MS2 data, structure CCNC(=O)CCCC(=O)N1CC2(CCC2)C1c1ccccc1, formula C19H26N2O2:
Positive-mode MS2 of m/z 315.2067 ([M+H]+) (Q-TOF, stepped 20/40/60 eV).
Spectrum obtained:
72.045 10 C3H6NO+
91.054 11 C7H7+
114.092 66 C6H12NO+
115.055 10 C9H7+
129.070 35 C10H9+
142.086 100 C7H12NO2+
157.102 27 C12H13+
270.150 12 C17H20NO2+
